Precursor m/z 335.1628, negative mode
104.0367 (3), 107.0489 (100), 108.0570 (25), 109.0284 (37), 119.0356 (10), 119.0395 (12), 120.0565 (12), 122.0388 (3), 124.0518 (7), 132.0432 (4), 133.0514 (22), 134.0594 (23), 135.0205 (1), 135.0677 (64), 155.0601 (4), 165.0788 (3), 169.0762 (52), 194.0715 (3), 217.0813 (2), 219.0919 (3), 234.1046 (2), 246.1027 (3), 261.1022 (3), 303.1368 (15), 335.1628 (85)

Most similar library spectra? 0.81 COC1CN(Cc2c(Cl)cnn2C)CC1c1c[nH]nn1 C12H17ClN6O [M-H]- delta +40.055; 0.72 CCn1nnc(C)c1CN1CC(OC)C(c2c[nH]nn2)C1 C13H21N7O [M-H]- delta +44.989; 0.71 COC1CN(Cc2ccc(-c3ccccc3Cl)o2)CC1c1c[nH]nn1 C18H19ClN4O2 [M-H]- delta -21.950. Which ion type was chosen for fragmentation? [M-H]-. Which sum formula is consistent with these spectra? C18H20N6O. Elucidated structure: COC1CN(Cc2ccc(-c3ccccn3)nc2)CC1c1c[nH]nn1. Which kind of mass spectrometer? Bruker timsTOF Pro 2. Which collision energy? 40 eV. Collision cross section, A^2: 194.0.
